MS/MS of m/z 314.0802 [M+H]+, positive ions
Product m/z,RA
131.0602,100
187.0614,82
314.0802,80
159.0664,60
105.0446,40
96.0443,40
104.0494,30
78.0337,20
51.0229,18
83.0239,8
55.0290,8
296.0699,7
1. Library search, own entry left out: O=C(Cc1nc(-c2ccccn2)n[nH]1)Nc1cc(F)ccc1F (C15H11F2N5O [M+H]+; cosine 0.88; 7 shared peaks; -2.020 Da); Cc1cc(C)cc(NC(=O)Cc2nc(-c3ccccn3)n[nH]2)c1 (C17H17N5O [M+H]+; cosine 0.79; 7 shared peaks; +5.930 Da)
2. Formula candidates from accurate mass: C15H12ClN5O (-0.4 ppm), C15H11F4NO2 (+1.1 ppm), C9H13F2N3O7 (+2.5 ppm), C20H11NO3 (-3.1 ppm); 29 CHNOPSFCl formulas within 5 ppm
3. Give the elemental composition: C15H12ClN5O
4. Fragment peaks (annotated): 187.0614 C9H7N4O+, 159.0664 C8H7N4+, 104.0494 C7H6N+
5. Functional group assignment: amide, benzene ring, pyridine, aryl chloride
6. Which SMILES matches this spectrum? O=C(Cc1nc(-c2ccccn2)n[nH]1)Nc1ccc(Cl)cc1
7. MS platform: Orbitrap ID-X, MSn scans merged into one pseudo-MS2
8. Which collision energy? merged NCE 20/30/40/60
